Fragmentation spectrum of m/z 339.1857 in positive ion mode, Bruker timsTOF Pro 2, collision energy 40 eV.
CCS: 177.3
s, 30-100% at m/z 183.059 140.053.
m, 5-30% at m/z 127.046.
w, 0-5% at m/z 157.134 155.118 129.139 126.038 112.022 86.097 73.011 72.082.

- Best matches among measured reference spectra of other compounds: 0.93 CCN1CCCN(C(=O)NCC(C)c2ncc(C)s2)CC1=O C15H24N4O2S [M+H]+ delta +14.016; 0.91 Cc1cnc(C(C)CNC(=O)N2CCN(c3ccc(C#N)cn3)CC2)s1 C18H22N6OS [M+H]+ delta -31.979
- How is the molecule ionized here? [M+H]+
- Enter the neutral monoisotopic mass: 338.1776
- Which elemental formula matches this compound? C16H26N4O2S
- Note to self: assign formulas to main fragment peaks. 183.059 C8H11N2OS+, 140.053 C7H10NS+, 127.046 C6H9NS+, 112.022 C5H6NS+, 86.097 C5H12N+
- DBE: 6
- Resolved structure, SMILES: CCCN1CCCN(C(=O)NCC(C)c2ncc(C)s2)CC1=O
